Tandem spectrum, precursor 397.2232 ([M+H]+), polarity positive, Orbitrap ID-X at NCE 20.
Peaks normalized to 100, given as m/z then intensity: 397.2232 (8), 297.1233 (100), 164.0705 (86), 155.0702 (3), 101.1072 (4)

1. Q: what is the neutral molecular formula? C22H28N4O3
2. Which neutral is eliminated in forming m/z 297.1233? C5H12N2
3. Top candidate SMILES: O1COc2cc(C(CNC(=O)Nc3ccc(C)cc3)N3CCN(C)CC3)ccc21
